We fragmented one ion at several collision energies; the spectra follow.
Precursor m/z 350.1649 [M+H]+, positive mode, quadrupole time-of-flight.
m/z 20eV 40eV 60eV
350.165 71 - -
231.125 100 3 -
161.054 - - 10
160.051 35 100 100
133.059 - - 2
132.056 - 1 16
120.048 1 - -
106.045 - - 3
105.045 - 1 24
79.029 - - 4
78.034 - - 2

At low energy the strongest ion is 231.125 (C12H15N4O+), but at high energy 160.051 (C8H6N3O+) outgrows it.
fragments: 231.125 C12H15N4O+, 160.051 C8H6N3O+, 132.056 C7H6N3+
formula: C16H23N5O2S
smiles: n1cccn2nc(C)c(C(=O)NCC(C)(C)N3CCS(=O)CC3)c12
